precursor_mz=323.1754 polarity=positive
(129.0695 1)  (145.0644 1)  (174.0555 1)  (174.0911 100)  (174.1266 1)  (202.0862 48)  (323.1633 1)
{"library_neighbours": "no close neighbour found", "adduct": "[M+H]+", "neutral_mass": "322.1681", "formula": "C20H22N2O2", "fragments": "202.0862 C12H12NO2+, 174.0911 C11H12NO+", "groups": "amide, lactam, benzene ring", "smiles": "N(C(=O)CN1CC(c2ccccc2)CC1=O)c1ccc(C)c(C)c1", "name": "N-(3,4-dimethylphenyl)-2-(2-oxo-4-phenyl-1-pyrrolidinyl)acetamide", "instrument": "Orbitrap ID-X", "collision_energy": "NCE 20%"}
